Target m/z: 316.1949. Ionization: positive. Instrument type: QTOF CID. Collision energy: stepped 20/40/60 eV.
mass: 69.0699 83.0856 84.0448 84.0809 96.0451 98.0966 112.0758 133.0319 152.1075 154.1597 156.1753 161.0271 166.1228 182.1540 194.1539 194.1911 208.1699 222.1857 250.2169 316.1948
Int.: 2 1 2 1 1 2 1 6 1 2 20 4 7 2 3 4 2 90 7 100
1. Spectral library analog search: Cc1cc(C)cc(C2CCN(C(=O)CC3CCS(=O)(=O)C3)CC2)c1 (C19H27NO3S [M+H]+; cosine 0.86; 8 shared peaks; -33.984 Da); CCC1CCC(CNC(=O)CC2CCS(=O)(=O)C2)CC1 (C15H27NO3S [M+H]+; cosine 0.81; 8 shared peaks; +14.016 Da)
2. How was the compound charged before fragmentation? [M+H]+
3. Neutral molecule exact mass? 315.1868
4. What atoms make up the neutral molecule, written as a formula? C16H29NO3S
5. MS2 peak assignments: 250.2169 C16H28NO+; 222.1857 C14H24NO+; 166.1228 C10H16NO+; 156.1753 C10H22N+; 133.0319 C5H9O2S+
6. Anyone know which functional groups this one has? amide, sulfone
7. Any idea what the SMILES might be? CC(C)(C)C1CCCN(C(=O)CC2CCS(=O)(=O)C2)CC1
8. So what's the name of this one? 3-[2-(4-tert-butylazepan-1-yl)-2-oxoethyl]-1lambda6-thiolane-1,1-dione
